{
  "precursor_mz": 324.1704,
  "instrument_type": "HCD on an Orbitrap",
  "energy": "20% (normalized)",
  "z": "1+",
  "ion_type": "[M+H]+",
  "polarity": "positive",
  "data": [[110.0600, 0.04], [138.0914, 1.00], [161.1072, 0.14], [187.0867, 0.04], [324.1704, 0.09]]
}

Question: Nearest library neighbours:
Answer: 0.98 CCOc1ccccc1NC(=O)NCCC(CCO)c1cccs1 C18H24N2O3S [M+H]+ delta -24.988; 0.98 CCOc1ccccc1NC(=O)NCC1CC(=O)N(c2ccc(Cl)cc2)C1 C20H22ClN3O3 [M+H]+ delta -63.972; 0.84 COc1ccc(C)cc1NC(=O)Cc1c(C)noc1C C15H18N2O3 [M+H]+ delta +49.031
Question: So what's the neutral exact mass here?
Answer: 323.1634
Question: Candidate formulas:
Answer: C19H21N3O2 (-0.8 ppm), C12H21N9S (-2.9 ppm), C13H27Cl2N5 (-3.8 ppm), C16H22FN3O3 (-4.3 ppm); 14 CHNOPSFCl formulas within 5 ppm
Question: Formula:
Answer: C19H21N3O2
Question: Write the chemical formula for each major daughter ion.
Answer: 187.0867 C11H11N2O+; 161.1072 C10H13N2+; 138.0914 C8H12NO+; 110.0600 C6H8NO+
Question: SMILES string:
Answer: CCOc1ccccc1NC(=O)Nc1cn(CC)c2ccccc12
Question: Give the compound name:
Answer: 1-(2-ethoxyphenyl)-3-(1-ethyl-1H-indol-3-yl)urea
